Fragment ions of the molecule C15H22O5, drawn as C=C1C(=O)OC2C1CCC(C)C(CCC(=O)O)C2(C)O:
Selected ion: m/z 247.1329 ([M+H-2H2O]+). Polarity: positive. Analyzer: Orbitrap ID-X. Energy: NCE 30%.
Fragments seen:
mass,I,assignment
105.0696,12.7,C8H9+
119.0855,13.6,C9H11+
131.0853,20.8,C10H11+
143.0854,18.0,C11H11+
145.1010,19.5,C11H13+
155.0853,12.5,C12H11+
157.1012,17.3,C12H13+
159.0802,21.2,C11H11O+
159.1167,42.6,C12H15+
168.0931,9.7,C13H12+
173.0962,11.6,C12H13O+
173.1326,27.7,C13H17+
175.1117,12.2,C12H15O+
183.1171,38.4,C14H15+
187.1117,56.4,C13H15O+
201.1275,100.0,C14H17O+
211.1122,12.4,C15H15O+
229.1226,49.4,C15H17O2+
247.1331,21.9,C15H19O3+
